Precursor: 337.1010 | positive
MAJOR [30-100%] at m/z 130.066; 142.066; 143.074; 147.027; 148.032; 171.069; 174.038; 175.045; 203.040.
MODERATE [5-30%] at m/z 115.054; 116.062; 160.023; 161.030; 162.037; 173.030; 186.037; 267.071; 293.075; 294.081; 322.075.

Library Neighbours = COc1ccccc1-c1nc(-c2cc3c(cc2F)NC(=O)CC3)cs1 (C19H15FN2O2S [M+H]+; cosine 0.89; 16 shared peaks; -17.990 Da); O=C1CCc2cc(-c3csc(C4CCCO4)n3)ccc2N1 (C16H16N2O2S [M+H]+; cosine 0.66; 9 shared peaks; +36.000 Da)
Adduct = [M+H]+
Formula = C19H16N2O2S
Smiles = n1c(-c2ccc3c(c2)CCC(=O)N3)csc1-c1ccccc1OC
Instrument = Bruker timsTOF Pro 2
Collision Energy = 60 eV
Ccs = 180.8
